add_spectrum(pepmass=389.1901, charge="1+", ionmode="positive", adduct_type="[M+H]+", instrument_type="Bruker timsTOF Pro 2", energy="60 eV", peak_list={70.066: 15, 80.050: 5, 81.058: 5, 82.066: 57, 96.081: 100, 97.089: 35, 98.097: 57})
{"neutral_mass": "388.1821", "precursor_ion": "C21H29N2O3S+", "fragments": "98.097 C6H12N+; 97.089 C6H11N+; 96.081 C6H10N+; 82.066 C5H8N+; 70.066 C4H8N+", "formula": "C21H28N2O3S", "smiles": "COc1c(C)cc(C)cc1S(=O)(=O)N(c1ccccc1)C1CCN(C)CC1"}
